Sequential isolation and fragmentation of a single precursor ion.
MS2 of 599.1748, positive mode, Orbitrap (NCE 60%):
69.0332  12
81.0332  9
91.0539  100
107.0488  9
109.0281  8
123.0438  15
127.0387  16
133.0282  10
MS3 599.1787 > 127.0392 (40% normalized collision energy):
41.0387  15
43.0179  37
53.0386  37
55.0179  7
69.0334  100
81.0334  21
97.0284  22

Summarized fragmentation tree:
C30H31O13+ -(C24H24O10)-> C6H7O3+
- Fragmented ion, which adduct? [M+H]+
- State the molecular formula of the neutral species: C30H30O13
- What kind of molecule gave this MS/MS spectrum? Lipids and lipid-like molecules > Saccharolipids
- Structure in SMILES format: C(C(=O)OC1OC(COC(=O)CC2(O)C=CC(=O)C=C2)C(O)C(O)C1OC(=O)Cc1ccccc1)C1(O)C=CC(=O)C=C1
- Compound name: Jacaglabroside b
- Which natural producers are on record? Jacaranda glabra
